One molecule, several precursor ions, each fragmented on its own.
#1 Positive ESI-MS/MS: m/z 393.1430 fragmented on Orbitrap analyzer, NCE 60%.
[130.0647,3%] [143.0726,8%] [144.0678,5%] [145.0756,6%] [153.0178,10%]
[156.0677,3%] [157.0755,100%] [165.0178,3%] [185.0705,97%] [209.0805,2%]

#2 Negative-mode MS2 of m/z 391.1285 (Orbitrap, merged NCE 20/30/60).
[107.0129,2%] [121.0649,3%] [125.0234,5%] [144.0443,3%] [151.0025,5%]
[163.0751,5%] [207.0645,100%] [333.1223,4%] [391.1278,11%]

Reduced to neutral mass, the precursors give 392.1357 from 393.1430 as [M+H]+; 392.1358 from 391.1285 as [M-H]-.
Give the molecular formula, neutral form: C22H20N2O5
Major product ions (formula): from the [M+H]+ precursor, 185.0705 C11H9N2O+, 157.0755 C10H9N2+, 153.0178 C7H5O4+, 145.0756 C9H9N2+, 144.0678 C9H8N2+
Identify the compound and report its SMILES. CC1(C)CC(=O)c2c(O)cc(OCC(=O)Nc3cccc4ncccc34)cc2O1
Which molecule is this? 2-[(5-hydroxy-2,2-dimethyl-4-oxo-3,4-dihydro-2H-chromen-7-yl)oxy]-N-(5-quinolinyl)acetamide
